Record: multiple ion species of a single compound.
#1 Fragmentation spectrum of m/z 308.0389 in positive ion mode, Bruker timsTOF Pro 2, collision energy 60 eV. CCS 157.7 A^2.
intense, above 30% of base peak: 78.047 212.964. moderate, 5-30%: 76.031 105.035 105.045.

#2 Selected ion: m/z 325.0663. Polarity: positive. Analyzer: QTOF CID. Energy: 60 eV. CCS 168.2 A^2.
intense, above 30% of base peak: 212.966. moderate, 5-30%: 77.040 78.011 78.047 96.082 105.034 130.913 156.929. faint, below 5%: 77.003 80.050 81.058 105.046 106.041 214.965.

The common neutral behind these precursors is 324.0582 from 308.0389 as [M+H-NH3]+; 324.0590 from 325.0663 as [M+H]+.
State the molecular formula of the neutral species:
C13H17BrN4O
What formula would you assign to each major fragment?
from the [M+H-NH3]+ precursor, 212.964 C7H6BrN2O+, 105.045 C6H5N2+, 105.035 C7H5O+, 78.047 C6H6+, 76.031 C6H4+
Molecular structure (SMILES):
C1C(NC(=O)c2nn3c(c2Br)CCC3)CC12CC2N
